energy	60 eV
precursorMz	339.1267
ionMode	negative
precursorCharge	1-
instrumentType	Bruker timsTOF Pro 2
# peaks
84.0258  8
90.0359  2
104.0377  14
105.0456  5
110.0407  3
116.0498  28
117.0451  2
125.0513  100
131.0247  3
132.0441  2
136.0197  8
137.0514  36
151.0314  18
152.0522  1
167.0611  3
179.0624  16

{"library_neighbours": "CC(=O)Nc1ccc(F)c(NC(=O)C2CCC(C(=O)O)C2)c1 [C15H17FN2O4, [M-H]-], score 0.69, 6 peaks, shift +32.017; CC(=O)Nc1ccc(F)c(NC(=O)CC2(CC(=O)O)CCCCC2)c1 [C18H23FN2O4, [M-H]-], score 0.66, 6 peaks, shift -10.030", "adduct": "[M-H]-", "neutral_mass": "340.1336", "formula": "C18H17FN4O2", "smiles": "CC(=O)Nc1ccc(F)c(NCc2nnc(Cc3ccccc3)o2)c1", "name": "N-(3-{[(5-benzyl-1,3,4-oxadiazol-2-yl)methyl]amino}-4-fluorophenyl)acetamide"}
